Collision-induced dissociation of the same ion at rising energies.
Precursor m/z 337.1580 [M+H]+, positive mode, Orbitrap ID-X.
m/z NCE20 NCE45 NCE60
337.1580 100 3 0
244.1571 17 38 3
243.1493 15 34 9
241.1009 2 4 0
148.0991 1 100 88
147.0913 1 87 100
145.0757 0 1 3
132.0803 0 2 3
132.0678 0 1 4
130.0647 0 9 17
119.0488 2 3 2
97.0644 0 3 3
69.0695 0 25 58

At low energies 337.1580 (C17H25N2O3S+) dominates the spectrum; 147.0913 (C9H11N2+) does so at high energies.
FORMULA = C17H24N2O3S
SMILES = CCS(=O)(=O)N1CCCc2ccc(NC(=O)C3CCCC3)cc21
NAME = N-[1-(ethanesulfonyl)-1,2,3,4-tetrahydroquinolin-7-yl]cyclopentanecarboxamide
